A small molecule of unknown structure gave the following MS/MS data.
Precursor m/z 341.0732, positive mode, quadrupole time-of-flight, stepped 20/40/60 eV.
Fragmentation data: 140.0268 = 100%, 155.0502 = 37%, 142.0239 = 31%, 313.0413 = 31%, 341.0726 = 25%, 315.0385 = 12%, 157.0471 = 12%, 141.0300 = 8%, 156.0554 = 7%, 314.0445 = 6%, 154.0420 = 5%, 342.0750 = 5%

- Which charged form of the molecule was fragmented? [M+H]+
- Elemental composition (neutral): C15H17ClN2O3S
- Propose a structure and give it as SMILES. CCOc1ccncc1S(=O)(=O)N(CC)c1ccccc1Cl
